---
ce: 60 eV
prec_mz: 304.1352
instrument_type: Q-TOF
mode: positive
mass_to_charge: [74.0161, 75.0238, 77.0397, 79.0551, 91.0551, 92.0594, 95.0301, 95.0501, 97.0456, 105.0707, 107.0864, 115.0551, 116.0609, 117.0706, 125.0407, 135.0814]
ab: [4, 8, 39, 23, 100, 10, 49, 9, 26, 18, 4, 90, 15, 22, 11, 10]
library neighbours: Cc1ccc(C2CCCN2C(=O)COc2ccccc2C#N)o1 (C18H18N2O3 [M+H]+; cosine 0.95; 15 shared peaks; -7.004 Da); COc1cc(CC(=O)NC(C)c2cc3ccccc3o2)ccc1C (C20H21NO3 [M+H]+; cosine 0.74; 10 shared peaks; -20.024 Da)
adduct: [M+H]+
candidate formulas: C17H18FNO3 (+2.8 ppm), C11H20F3NO5 (-4.7 ppm), C9H23ClFN5OS (-5.5 ppm), C12H19ClFN5O (+5.6 ppm), C10H21N7S2 (-6.8 ppm); 34 CHNOPSFCl formulas within 10 ppm
formula: C17H18FNO3
fragments: 125.0407 C7H6FO+; 97.0456 C6H6F+; 95.0301 C6H4F+
smiles: Cc1ccc(C2CCCN2C(=O)COc2ccccc2F)o1
name: 2-(2-fluorophenoxy)-1-[2-(5-methylfuran-2-yl)pyrrolidin-1-yl]ethan-1-one
